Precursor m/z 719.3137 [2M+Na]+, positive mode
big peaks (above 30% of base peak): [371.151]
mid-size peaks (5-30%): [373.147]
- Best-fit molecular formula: C17H24N4O2S
- Which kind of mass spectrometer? Bruker timsTOF Pro 2
- CE: 20 eV
- CCS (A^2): 260.1
